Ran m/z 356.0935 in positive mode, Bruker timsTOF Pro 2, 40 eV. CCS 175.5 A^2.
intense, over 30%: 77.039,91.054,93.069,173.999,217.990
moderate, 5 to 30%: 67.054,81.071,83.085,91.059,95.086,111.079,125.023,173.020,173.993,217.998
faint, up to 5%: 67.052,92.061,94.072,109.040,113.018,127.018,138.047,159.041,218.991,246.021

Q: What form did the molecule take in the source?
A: [M+Na]+
Q: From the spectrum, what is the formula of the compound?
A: C17H19NO4S
Q: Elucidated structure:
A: CCOC1CC(OC(=O)c2csc(-c3ccco3)n2)C12CCC2
